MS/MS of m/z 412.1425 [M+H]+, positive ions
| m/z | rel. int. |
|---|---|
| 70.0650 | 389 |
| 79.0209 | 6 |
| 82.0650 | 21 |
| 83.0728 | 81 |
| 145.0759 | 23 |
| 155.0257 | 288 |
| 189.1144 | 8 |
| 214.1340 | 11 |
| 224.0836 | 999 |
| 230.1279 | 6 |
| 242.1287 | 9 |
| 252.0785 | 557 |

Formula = C22H22ClN3O3
Smiles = Cc1cccc(-c2noc(C3CCCN3C(=O)COc3ccc(Cl)cc3C)n2)c1
Name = 2-(4-CHLORO-2-METHYLPHENOXY)-1-{2-[3-(3-METHYLPHENYL)-1,2,4-OXADIAZOL-5-YL]PYRROLIDIN-1-YL}ETHAN-1-ONE
Instrument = Orbitrap ID-X
Collision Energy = NCE 30%
